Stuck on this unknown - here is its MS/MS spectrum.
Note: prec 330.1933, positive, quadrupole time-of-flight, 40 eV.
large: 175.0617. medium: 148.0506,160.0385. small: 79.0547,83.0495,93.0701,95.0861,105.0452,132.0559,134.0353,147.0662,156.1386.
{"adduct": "[M+H]+", "formula": "C17H23N5O2", "smiles": "Cc1cc2nccc(NC(=O)N3CC(CC4CCOCC4)C3)n2n1"}
